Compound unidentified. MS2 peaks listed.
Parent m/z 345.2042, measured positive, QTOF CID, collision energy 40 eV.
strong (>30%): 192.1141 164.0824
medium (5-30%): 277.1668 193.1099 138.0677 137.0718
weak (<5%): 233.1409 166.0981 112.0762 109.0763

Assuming [M+H]+, what neutral mass results? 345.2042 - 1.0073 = 344.1969 Da.
formula_candidates=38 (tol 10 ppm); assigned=C17H24N6O2; error=+2.5 ppm; rdbe=9
Identify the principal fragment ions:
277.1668 C14H21N4O2+, loss of C3H4N2
193.1099 C9H13N4O+, loss of C8H12N2O
192.1141 C10H14N3O+, loss of C7H11N3O
164.0824 C8H10N3O+, loss of C9H15N3O
138.0677 C6H8N3O+, loss of C11H17N3O
137.0718 C7H9N2O+, loss of C10H16N4O
109.0763 C6H9N2+, loss of C11H16N4O2
Solution: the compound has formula C17H24N6O2 and SMILES CCOc1ccnc(N2CCN(C(=O)CCCn3cccn3)CC2)n1.
